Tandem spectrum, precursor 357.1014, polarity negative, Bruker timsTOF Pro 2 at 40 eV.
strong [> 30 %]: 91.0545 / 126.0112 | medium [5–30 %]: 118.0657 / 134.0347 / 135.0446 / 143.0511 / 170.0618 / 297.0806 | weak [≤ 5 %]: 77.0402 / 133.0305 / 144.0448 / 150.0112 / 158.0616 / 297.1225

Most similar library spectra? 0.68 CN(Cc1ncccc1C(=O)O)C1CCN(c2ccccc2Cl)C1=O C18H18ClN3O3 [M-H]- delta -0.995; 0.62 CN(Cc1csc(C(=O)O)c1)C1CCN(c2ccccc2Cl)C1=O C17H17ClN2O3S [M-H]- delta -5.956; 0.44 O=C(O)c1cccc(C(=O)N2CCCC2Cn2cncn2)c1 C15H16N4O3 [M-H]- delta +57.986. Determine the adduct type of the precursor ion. [M-H]-. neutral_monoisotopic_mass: 358.1084. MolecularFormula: C19H19ClN2O3. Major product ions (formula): 297.0806 C17H14ClN2O-; 170.0618 C11H8NO-; 143.0511 C10H7O-; 135.0446 C8H7O2-; 134.0347 C8H6O2-; 126.0112 C6H5ClN-; 118.0657 C8H8N-; 91.0545 C7H7-. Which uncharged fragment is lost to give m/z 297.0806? C2H4O2. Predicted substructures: carboxylic acid, lactam, tertiary amine, benzene ring, aryl chloride. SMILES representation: CN(Cc1ccccc1C(=O)O)C1CCN(c2ccccc2Cl)C1=O. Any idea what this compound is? 2-({[1-(2-chlorophenyl)-2-oxopyrrolidin-3-yl](methyl)amino}methyl)benzoic acid.
